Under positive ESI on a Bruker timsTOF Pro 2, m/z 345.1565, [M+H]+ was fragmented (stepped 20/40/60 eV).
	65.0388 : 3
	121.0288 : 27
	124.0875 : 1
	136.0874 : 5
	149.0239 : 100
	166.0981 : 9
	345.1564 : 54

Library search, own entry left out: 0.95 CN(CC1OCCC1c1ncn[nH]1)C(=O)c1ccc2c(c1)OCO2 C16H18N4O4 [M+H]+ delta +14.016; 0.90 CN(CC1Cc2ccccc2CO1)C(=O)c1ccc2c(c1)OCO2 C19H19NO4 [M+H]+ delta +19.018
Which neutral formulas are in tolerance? C17H20N4O4 (+2.2 ppm), C15H22F2N4OS (+2.9 ppm), C15H25FN4S2 (-3.6 ppm), C11H21N8O3P (+5.2 ppm); 60 CHNOPSFCl formulas within 10 ppm
Predicted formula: C17H20N4O4
Assign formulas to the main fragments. 166.0981 C8H12N3O+; 149.0239 C8H5O3+; 136.0874 C7H10N3+; 121.0288 C7H5O2+
Notes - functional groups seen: amide, benzene ring
Best-matching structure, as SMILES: Cc1n[nH]c(C2CCOC2CN(C)C(=O)c2ccc3c(c2)OCO3)n1
Annotated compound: N-methyl-N-{[(2S,3S)-3-(3-methyl-1H-1,2,4-triazol-5-yl)oxolan-2-yl]methyl}-1,3-dioxaindane-5-carboxamide
